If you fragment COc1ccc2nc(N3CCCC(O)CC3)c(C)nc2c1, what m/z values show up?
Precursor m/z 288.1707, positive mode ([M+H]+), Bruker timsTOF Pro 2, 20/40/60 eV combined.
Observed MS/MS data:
{"ions": [[117.0214,4],[131.0611,2,"C8H7N2+"],[132.0690,14,"C8H8N2+"],[160.0641,9,"C9H8N2O+"],[173.0723,13,"C10H9N2O+"],[175.0868,24,"C10H11N2O+"],[187.0846,3],[190.0989,3,"C10H12N3O+"],[201.0994,3],[202.0996,5,"C11H12N3O+"],[214.0987,3,"C12H12N3O+"],[216.1140,10,"C12H14N3O+"],[270.1609,13,"C16H20N3O+"],[288.1726,100,"C16H22N3O2+"]]}
